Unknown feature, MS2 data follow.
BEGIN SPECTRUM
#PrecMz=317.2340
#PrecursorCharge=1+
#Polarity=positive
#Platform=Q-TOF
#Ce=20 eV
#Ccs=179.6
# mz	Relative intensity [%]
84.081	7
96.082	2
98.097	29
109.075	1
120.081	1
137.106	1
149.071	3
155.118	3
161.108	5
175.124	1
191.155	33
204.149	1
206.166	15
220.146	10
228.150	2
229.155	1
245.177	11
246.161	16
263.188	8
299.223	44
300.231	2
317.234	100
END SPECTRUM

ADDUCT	[M+H]+
FORMULA	C18H28N4O
SMILES	O=C(CNCC1CC1)N(Cc1ccccn1)C1CCCNCC1
